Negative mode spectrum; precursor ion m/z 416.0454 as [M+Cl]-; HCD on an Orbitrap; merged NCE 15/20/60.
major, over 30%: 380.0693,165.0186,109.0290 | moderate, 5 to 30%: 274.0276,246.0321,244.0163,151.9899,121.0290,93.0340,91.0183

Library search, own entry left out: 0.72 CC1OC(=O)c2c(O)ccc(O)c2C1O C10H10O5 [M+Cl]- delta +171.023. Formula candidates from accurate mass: C19H12FN3O5 (-0.3 ppm), C21H16ClNO4 (-2.1 ppm), C12H18ClFN5O4P (-2.4 ppm); 79 CHNOPSFCl formulas within 5 ppm. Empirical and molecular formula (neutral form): C21H16ClNO4. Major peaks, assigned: 380.0693 C21H15ClNO4-; 274.0276 C14H9ClNO3-; 246.0321 C13H9ClNO2-; 244.0163 C13H7ClNO2-; 121.0290 C7H5O2-; 109.0290 C6H5O2-; 93.0340 C6H5O-; 91.0183 C6H3O-. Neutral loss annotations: ClH (hydrogen chloride) to 380.0693. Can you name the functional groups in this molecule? amide; alcohol; benzene ring; aryl chloride. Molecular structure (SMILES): O=C(Nc1ccc(Cl)cc1C(O)c1ccccc1)c1ccc2c(c1)OCO2.
